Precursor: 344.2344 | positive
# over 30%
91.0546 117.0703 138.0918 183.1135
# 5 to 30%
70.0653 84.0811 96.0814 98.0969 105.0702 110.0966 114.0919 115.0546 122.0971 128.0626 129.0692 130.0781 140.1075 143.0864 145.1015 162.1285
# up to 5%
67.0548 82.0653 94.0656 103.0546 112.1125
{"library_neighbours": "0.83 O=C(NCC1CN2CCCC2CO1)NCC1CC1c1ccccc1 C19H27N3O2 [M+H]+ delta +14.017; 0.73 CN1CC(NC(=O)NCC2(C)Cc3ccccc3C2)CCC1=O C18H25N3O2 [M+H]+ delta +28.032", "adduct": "[M+H]+", "neutral_mass": "343.2260", "formula": "C20H29N3O2", "smiles": "O=C(NCC1CN2CCCC2CO1)N1CCC(Cc2ccccc2)C1", "instrument": "Bruker timsTOF Pro 2", "collision_energy": "60 eV", "ccs": "186.6"}
